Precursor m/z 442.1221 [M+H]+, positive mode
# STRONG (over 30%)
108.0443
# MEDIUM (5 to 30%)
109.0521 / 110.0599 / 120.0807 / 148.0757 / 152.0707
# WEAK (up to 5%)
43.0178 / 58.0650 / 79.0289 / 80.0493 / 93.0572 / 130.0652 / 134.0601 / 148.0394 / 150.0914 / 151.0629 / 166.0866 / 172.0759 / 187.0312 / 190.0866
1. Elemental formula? C19H18F3N3O6
2. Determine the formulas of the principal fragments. 148.0757 C9H10NO+; 120.0807 C8H10N+; 110.0599 C6H8NO+; 109.0521 C6H7NO+; 108.0443 C6H6NO+
3. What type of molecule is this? Anilides
4. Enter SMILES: CC(=O)Nc1ccc(OCC(C)(O)C(=O)Nc2ccc([N+](=O)[O-])c(C(F)(F)F)c2)cc1
5. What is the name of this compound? Andarine
6. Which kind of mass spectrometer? Orbitrap ID-X
7. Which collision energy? NCE 60
